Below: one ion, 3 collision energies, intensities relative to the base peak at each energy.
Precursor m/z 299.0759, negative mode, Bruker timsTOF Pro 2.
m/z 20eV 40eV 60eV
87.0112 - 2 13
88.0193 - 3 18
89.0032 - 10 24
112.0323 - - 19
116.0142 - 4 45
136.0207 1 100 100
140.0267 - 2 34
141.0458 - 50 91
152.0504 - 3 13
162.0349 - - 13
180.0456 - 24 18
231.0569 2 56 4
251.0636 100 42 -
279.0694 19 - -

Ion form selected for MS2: [M-H]-. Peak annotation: 279.0694 C15H8FN4O-; 136.0207 C7H3FNO-; 116.0142 C7H2NO-; 88.0193 C6H2N-. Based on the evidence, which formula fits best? C15H10F2N4O. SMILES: O=C(Nc1ccc(F)cc1F)c1cccc(-n2ccnn2)c1.
